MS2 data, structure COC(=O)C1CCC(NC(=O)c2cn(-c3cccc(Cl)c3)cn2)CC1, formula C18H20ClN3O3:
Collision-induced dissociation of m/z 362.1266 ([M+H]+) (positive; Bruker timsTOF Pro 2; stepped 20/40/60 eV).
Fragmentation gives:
strong (>30%): 205.017
medium (5-30%): 79.054 81.070 109.065 141.092 150.011 222.043 330.101 362.127
weak (<5%): 138.011 142.053 177.023 223.040
CCS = 189.3
